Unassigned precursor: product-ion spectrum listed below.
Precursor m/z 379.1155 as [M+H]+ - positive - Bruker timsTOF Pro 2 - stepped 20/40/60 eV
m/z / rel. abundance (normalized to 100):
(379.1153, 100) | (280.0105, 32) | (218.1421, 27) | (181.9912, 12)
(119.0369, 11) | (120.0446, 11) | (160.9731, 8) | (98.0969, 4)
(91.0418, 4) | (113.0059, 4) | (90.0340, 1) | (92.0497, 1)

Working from [M+H]+: M = 379.1155 - 1.0073 = 378.1082 Da.
Note: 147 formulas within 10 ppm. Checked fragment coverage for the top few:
C16H22ClF2N2O2P +1.8 ppm, 87%
C14H19FN2O9 +2.0 ppm, 87%
C16H16F2N6OS +2.1 ppm, 83%
C18H22N2O3S2 +2.7 ppm, 100%
On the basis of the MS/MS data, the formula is C18H22N2O3S2 (+2.7 ppm; 9 rings and double bonds).
Can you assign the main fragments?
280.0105 C12H10NO3S2+, loss of C6H13N
218.1421 C13H18N2O+, loss of C5H5O2S2
181.9912 C7H4NO3S+, loss of C11H19NS
120.0446 C7H6NO+, loss of C11H17NO2S2
119.0369 C7H5NO+, loss of C11H18NO2S2
Q: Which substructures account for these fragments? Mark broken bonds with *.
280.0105 *C(=O)c1ccc(NS(=O)(=O)c2ccc(C)s2)cc1
218.1421 *Nc1ccc(C(=O)N2CCC(C)CC2)cc1
181.9912 *C(=O)c1ccc(NS(*)(=O)=O)cc1
120.0446 *Nc1ccc(C(*)=O)cc1
Candidate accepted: s1c(C)ccc1S(=O)(=O)Nc1ccc(C(=O)N2CCC(C)CC2)cc1, C18H22N2O3S2.
